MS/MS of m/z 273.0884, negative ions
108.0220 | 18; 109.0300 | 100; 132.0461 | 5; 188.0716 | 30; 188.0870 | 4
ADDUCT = [M-H]-
FORMULA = C14H14N2O4
FRAGMENTS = 132.0461 C8H6NO-; 109.0300 C6H5O2-; 108.0220 C6H4O2-
SMILES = Cc1cc(C(=O)NCC2COc3ccccc3O2)on1
NAME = N-[(2,3-dihydro-1,4-benzodioxin-2-yl)methyl]-3-methyl-1,2-oxazole-5-carboxamide
INSTRUMENT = Bruker timsTOF Pro 2
COLLISION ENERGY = 20/40/60 eV combined
CCS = 167.6
